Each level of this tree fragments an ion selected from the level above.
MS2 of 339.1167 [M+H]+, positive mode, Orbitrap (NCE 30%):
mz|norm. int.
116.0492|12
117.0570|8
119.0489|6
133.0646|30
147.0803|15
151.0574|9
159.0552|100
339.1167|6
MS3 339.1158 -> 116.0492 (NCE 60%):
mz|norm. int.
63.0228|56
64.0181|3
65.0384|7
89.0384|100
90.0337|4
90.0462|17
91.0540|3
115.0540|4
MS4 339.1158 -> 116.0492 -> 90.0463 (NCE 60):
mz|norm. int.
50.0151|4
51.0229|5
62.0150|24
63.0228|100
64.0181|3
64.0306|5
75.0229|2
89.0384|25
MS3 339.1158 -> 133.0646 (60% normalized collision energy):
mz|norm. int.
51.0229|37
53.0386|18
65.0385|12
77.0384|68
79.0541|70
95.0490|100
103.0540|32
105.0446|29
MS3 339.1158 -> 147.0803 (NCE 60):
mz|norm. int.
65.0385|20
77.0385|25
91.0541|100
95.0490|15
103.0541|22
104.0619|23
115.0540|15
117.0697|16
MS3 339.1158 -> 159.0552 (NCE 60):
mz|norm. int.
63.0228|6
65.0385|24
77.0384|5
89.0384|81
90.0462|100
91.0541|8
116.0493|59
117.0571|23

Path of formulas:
C19H19N2O2S+ -(C10H10N2OS)-> C9H9O+
C19H19N2O2S+ -(C9H8N2OS)-> C10H11O+
C19H19N2O2S+ -(C10H12OS)-> C9H7N2O+
Molecular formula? C19H18N2O2S. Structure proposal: Cc1ccc(C)c(C(=O)CSc2nnc(-c3ccccc3C)o2)c1. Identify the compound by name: 1-(2,5-dimethylphenyl)-2-{[5-(2-methylphenyl)-1,3,4-oxadiazol-2-yl]sulfanyl}ethanone.
